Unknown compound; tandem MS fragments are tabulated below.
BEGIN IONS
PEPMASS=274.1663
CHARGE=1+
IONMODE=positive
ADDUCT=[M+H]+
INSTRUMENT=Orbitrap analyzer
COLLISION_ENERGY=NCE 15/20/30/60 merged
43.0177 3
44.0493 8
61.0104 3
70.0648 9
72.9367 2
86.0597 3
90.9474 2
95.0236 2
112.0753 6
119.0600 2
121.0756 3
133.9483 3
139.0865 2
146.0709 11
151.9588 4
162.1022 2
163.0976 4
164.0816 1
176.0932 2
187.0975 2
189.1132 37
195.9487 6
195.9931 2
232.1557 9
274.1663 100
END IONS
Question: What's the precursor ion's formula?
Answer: C14H20N5O+
Question: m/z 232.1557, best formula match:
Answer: C12H18N5+
Question: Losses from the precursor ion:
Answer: C2H2O (ketene) to 232.1557
Question: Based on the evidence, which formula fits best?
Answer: C14H19N5O
Question: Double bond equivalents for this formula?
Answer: 8
Question: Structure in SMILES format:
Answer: C1CN(C(C)=O)CCN1c1ncnc2[nH]c(C)c(C)c12
